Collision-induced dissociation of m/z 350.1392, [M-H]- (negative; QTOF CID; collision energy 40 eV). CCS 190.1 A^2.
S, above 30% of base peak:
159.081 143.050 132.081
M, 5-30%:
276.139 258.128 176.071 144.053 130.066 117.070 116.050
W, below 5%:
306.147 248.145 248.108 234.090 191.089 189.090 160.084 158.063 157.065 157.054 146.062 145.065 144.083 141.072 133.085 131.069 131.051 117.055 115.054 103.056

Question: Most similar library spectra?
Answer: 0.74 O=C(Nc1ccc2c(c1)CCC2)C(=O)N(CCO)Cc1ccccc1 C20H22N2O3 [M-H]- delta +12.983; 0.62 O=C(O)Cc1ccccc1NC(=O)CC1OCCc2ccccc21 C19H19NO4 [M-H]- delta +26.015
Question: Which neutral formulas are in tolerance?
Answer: C15H22N5O3P (+1.3 ppm), C21H21NO4 (-1.7 ppm), C12H20F3N7S (+3.4 ppm), C14H26FN3O2S2 (+4.1 ppm), C19H18FN5O (-8.7 ppm); 58 CHNOPSFCl formulas within 10 ppm
Question: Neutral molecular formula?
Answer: C21H21NO4
Question: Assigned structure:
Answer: O=C(O)CC1CN(C(=O)C2COCC2c2ccccc2)c2ccccc21
